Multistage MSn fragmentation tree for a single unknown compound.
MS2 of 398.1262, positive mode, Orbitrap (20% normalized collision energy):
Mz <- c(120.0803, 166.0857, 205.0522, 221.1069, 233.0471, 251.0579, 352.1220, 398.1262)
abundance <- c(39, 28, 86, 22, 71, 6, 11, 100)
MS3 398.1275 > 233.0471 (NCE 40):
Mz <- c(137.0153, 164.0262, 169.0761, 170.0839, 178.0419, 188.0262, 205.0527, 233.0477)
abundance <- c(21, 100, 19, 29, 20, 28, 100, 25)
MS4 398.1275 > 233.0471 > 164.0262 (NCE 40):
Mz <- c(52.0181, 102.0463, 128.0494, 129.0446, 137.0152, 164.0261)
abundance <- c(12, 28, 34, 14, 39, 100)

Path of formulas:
C21H21ClN3O3+ -(C9H11NO2)-> C12H10ClN2O+
Question: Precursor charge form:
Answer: [M+H]+
Question: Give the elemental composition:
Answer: C21H20ClN3O3
Question: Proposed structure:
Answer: Cc1[nH]nc(-c2ccc(Cl)cc2)c1CC(=O)NC(Cc1ccccc1)C(=O)O
